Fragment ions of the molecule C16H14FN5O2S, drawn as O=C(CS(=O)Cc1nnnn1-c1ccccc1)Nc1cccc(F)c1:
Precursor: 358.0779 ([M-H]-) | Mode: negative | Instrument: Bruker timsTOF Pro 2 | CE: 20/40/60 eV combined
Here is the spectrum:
273.050  27, 225.084  19, 205.019  26, 203.040  20, 157.052  18, 124.023  14, 117.047  35, 110.042  100
